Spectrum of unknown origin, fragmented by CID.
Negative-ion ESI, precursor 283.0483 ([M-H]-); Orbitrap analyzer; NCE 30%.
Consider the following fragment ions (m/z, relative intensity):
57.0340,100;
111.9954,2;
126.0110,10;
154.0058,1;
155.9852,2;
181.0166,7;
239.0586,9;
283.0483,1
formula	C12H13ClN2O4
groups	carboxylic acid; amide; pyridine; morpholine; aryl chloride
smiles	O=C(O)CC1COCCN1C(=O)c1ccc(Cl)cn1
